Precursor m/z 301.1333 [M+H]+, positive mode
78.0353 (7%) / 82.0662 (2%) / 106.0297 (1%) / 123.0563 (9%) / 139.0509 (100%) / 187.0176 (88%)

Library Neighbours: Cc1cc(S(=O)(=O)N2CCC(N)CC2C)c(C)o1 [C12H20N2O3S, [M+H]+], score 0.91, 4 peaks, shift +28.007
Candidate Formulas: C12H26ClO4P (+1.0 ppm), C12H20N4O3S (+1.4 ppm), C10H22FN2O5P (+3.3 ppm), C9H19ClF2N6O (-5.6 ppm); 37 CHNOPSFCl formulas within 10 ppm
Formula: C12H20N4O3S
Fragments: 187.0176 C6H7N2O3S+, 123.0563 C6H7N2O+, 78.0353 C5H4N+
Smiles: CNC1CCCN(S(=O)(=O)c2cc(C(N)=O)n(C)c2)C1
Instrument: Bruker timsTOF Pro 2
Collision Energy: 40 eV
Ccs: 171.8
